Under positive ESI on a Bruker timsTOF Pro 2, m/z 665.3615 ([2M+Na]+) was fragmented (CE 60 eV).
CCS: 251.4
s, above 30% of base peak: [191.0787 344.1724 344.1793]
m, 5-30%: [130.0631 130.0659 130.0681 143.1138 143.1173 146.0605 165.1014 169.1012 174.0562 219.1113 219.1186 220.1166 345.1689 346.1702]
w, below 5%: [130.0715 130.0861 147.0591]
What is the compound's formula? C17H24FN3O2. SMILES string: Cc1cc(F)ccc1CCNC(=O)NCC(=O)N1CCCCC1.
